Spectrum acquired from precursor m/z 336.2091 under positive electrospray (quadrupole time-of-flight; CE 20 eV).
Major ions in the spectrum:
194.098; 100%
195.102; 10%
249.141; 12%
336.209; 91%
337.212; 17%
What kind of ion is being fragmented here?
[M+H]+
Molecular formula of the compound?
C18H26FN3O2
2D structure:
CNC1CCCN(C(=O)C(c2cccc(F)c2)N2CCOCC2)C1
